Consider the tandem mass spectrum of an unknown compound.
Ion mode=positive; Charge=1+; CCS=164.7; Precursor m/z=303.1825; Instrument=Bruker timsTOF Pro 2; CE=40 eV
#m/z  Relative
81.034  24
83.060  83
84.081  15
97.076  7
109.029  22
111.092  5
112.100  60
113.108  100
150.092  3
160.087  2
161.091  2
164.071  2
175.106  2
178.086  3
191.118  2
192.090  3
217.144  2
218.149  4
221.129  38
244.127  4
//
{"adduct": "[M+H]+", "formula": "C16H22N4O2", "smiles": "c1cnc(C2CN(C(=O)Cc3ccoc3)CCN2CC)n1C"}
